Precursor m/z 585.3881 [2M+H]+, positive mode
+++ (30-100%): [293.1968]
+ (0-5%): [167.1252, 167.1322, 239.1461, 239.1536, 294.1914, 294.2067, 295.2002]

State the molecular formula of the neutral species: C15H24N4O2
Annotation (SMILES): CC(OCC1CC1)C(=O)N1CCn2c(nnc2C(C)C)C1
Any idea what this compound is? 2-(cyclopropylmethoxy)-1-[3-(propan-2-yl)-5H,6H,7H,8H-[1,2,4]triazolo[4,3-a]pyrazin-7-yl]propan-1-one
Which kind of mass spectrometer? Bruker timsTOF Pro 2
CE: 40 eV
Collision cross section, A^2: 249.5
